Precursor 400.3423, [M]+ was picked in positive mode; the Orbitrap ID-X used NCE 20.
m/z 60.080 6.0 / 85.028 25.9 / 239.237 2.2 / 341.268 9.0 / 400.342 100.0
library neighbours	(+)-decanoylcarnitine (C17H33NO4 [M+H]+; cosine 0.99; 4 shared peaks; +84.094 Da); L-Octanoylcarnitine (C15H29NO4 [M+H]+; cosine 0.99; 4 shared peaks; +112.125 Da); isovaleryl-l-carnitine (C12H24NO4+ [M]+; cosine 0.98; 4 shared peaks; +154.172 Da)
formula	C23H46NO4+
fragments	341.268 C20H37O4+; 85.028 C4H5O2+; 60.080 C3H10N+
diagnostic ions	85.028 = acylcarnitine marker, 60.080 = protonated trimethylamine
class	Fatty acid esters
np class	Fatty acids > Fatty esters
groups	carboxylic acid, ester, quaternary ammonium, long alkyl chain
smiles	CCCCCCCCCCCCCCCC(=O)OC(CC(=O)O)C[N+](C)(C)C
name	Palmitoylcarnitine
reported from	Homo sapiens
